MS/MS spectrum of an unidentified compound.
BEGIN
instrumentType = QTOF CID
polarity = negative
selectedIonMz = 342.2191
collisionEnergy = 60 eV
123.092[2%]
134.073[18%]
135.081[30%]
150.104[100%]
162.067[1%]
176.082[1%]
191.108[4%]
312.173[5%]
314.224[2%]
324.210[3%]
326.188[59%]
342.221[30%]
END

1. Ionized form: [M-H]-
2. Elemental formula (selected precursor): C20H28N3O2-
3. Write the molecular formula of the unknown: C20H29N3O2
4. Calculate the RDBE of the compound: 8
5. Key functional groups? amide; alcohol; pyrimidine
6. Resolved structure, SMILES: CC(C)(C)c1ncc(NC(=O)CC23CC4CC(CC(O)(C4)C2)C3)cn1
